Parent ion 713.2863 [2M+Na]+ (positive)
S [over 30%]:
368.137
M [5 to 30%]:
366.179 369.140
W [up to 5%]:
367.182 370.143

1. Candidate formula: C21H19N3O2
2. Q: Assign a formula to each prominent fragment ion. 368.137 C21H19N3NaO2+
3. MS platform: Bruker timsTOF Pro 2
4. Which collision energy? 40 eV
5. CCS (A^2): 266.5
